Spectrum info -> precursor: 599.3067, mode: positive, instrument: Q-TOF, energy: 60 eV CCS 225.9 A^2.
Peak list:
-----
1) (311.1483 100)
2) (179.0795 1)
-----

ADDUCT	[2M+Na]+
FORMULA	C15H20N4O2
FRAGMENTS	311.1483 C15H20N4NaO2+
SMILES	Cc1nc2ccccc2n1CCNC(=O)C1CC(O)CN1
